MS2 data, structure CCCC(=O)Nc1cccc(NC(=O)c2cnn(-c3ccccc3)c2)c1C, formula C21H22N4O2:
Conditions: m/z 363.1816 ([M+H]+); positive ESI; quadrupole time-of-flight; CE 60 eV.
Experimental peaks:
strong (>30%): 171.056 [C10H7N2O+] 116.051 [C8H6N+]
medium (5-30%): 144.045 [C9H6NO+] 77.040 [C6H5+] 143.061 [C9H7N2+] 104.051 [C7H6N+] 129.046 [C8H5N2+] 145.077 [C9H9N2+] 145.041 [C8H5N2O+] 142.053 [C9H6N2+] 115.055 89.039 [C7H5+]
weak (<5%): 128.050 [C9H6N+] 106.066 [C7H8N+] 102.035 [C7H4N+] 118.066 [C8H8N+]
